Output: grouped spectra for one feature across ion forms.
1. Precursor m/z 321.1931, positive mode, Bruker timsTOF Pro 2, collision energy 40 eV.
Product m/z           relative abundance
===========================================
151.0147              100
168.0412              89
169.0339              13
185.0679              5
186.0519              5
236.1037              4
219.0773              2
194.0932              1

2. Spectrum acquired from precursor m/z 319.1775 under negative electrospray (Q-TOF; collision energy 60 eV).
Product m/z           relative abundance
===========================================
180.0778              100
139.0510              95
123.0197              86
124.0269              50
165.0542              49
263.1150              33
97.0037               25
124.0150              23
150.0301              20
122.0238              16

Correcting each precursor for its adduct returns 320.1858 from 321.1931 as [M+H]+, 320.1848 from 319.1775 as [M-H]-.
formula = C16H24N4O3
fragments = from the [M-H]- precursor, 263.1150 C12H15N4O3-, 180.0778 C8H10N3O2-, 150.0301 C6H4N3O2-, 124.0269 C5H4N2O2-, 123.0197 C5H3N2O2-
smiles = Cn1nc(C(=O)NC2(C)CCC2)c(O)c1C(=O)NC1(C)CCC1
name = 4-hydroxy-1-methyl-N3,N5-bis(1-methylcyclobutyl)-1H-pyrazole-3,5-dicarboxamide
